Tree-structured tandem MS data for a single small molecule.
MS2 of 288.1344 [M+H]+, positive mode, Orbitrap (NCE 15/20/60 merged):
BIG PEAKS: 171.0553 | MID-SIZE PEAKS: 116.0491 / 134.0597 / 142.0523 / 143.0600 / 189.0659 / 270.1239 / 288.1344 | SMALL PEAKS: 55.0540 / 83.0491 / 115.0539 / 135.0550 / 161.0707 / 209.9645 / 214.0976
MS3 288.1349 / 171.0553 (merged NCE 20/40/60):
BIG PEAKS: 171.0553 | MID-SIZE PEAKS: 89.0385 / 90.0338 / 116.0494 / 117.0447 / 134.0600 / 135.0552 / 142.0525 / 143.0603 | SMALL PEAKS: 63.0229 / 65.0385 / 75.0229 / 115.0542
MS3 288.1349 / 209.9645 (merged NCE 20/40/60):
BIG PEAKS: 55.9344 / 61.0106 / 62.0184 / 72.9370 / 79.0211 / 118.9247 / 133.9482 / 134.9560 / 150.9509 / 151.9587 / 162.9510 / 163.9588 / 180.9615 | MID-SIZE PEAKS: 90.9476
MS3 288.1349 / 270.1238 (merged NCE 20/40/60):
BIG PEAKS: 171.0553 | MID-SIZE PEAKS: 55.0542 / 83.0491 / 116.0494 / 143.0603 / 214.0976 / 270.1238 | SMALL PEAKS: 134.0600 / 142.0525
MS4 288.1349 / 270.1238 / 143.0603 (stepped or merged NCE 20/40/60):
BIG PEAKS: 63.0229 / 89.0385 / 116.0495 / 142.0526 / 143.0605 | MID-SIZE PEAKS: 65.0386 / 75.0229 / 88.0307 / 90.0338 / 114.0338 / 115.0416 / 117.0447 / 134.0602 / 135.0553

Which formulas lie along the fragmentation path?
C15H18N3O3+, minus C5H11NO2 gives C10H7N2O+
C15H18N3O3+, minus H2O gives C15H16N3O2+, minus C6H9NO2 gives C9H7N2+
- Empirical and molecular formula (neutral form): C15H17N3O3
- Which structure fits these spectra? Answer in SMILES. CC(NC(=O)c1ccc(-n2cccn2)cc1)C(C)C(=O)O
